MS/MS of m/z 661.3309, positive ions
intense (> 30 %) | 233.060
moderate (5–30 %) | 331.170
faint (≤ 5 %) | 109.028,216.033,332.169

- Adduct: [2M+H]+
- Proposed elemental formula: C15H26N2O4S
- Elucidated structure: S(=O)(=O)(c1cc(C(=O)NC(CC)(CC)CC)c(C)o1)N(C)C
- Instrument: Bruker timsTOF Pro 2
- CE: 40 eV
- Collision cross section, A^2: 250.4
